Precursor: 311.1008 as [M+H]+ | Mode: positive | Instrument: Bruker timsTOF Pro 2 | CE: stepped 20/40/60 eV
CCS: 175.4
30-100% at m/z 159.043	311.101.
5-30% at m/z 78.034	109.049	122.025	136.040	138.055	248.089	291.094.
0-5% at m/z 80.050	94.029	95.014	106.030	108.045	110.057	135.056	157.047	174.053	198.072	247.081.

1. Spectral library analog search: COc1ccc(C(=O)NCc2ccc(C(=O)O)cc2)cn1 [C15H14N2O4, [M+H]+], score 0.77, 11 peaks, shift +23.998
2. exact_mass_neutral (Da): 310.0929
3. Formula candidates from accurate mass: C11H23N2O2PS2 (-1.1 ppm), C15H13F3N2O2 (+2.0 ppm), C12H17ClF6 (+4.0 ppm), C10H16F2N4O3S (+7.8 ppm); 60 CHNOPSFCl formulas within 10 ppm
4. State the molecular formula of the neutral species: C15H13F3N2O2
5. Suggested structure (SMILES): COc1ccc(C(=O)NCc2cccc(C(F)(F)F)c2)cn1
